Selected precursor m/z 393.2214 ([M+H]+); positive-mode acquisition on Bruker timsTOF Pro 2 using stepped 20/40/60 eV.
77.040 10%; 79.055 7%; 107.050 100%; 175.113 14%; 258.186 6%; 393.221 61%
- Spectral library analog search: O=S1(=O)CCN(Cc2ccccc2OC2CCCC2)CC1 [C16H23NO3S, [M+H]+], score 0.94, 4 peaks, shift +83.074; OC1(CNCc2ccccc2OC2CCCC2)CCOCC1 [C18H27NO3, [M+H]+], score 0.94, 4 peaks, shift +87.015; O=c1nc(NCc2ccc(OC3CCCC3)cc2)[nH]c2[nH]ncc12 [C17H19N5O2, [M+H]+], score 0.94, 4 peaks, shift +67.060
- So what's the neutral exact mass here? 392.2134
- So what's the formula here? C21H32N2O3S
- Give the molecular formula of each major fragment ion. 258.186 C17H24NO+, 175.113 C12H15O+, 107.050 C7H7O+, 79.055 C6H7+, 77.040 C6H5+
- What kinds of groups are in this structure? sulfone, tertiary amine, benzene ring, piperidine
- Write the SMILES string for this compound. O=S1(=O)CCN(C2CCN(Cc3ccccc3OC3CCCC3)CC2)CC1
